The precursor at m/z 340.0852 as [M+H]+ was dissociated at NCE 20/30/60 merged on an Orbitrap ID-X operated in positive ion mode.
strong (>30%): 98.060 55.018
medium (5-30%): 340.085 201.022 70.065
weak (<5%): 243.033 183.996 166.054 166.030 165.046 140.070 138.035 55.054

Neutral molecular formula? C15H15ClFN3O3. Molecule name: 6-({3-[(4-chloro-3-fluorophenoxy)methyl]-1,2,4-oxadiazol-5-yl}methyl)piperidin-2-one. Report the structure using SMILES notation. O=C1CCCC(Cc2nc(COc3ccc(Cl)c(F)c3)no2)N1.
